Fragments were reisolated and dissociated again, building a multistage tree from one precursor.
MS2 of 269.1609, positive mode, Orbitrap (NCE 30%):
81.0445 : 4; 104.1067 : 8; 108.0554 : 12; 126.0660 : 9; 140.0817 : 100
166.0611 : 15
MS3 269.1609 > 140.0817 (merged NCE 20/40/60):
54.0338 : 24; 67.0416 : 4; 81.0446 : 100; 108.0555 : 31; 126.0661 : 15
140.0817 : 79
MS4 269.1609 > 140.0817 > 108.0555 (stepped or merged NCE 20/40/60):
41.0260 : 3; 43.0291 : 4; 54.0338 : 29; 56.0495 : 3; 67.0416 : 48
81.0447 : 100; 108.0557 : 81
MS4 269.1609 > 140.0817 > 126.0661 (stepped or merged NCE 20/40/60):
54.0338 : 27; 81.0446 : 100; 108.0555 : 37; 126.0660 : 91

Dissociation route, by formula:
C12H21N4O3+ -(C6H11NO2)-> C6H10N3O+ -(CH4O)-> C5H6N3+
C12H21N4O3+ -(C6H11NO2)-> C6H10N3O+ -(CH2)-> C5H8N3O+
1. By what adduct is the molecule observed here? [M+H]+
2. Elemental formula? C12H20N4O3
3. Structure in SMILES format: COCc1ccnc(NC(=O)NC(CO)C(C)C)n1
